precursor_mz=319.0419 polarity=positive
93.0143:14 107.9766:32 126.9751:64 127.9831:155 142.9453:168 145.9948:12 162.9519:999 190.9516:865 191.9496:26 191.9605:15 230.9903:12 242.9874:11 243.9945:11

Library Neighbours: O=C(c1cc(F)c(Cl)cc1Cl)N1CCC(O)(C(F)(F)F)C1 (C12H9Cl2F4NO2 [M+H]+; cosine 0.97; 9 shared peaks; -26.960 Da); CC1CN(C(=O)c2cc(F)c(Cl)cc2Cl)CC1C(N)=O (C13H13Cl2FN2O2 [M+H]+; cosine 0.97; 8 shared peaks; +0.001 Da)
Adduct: [M+H]+
Formula: C13H13Cl2FN2O2
Precursor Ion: C13H14Cl2FN2O2+
Fragments: 162.9519 C6H2Cl2F+, 142.9453 C6HCl2+, 127.9831 C6H2ClF+, 126.9751 C6HClF+, 107.9766 C6HCl+
Smiles: O=C1CCCC(CNC(=O)c2cc(Cl)c(F)cc2Cl)N1
Instrument: Bruker timsTOF Pro 2
Collision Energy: 60 eV
Ccs: 171.5
